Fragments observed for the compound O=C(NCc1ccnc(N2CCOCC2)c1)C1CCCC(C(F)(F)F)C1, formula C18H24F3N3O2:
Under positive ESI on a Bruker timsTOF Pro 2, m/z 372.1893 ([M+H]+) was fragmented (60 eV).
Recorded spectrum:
80.0498 [20](C5H6N+) 91.0545 [17](C7H7+) 92.0498 [24](C6H6N+) 106.0655 [20](C7H8N+) 107.0608 [23](C6H7N2+) 109.0451 [25](C7H6F+) 111.0609 [75](C7H8F+) 121.0763 [65](C7H9N2+) 131.0670 [80](C7H9F2+) 132.0687 [60](C8H8N2+) 133.0763 [55](C8H9N2+) 134.0841 [100](C8H10N2+) 148.0873 [30](C8H10N3+) 149.0951 [38] 150.1027 [21](C8H12N3+) 328.1627 [35](C16H21F3N3O+)
CCS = 189.3
